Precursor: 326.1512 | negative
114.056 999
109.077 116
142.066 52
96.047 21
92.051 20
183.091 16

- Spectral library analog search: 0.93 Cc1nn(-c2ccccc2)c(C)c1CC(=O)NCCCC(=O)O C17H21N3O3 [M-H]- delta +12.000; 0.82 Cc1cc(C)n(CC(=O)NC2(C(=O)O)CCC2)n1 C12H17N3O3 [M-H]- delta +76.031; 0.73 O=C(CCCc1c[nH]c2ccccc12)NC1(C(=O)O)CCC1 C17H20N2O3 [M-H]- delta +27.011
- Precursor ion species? [M-H]-
- Give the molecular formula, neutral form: C18H21N3O3
- Top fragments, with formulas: 142.066 C10H8N-; 114.056 C5H8NO2-; 109.077 C6H9N2-
- Which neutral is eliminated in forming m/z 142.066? C8H12N2O3
- Functional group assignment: carboxylic acid, amide, benzene ring, pyrrolidine, pyrazole
- Give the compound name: 1-[2-(3,5-dimethyl-1-phenyl-1H-pyrazol-4-yl)acetyl]pyrrolidine-3-carboxylic acid
- Any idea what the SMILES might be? Cc1nn(-c2ccccc2)c(C)c1CC(=O)N1CCC(C(=O)O)C1
- Instrument: Bruker timsTOF Pro 2
- CE: 60 eV
- CCS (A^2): 189.9
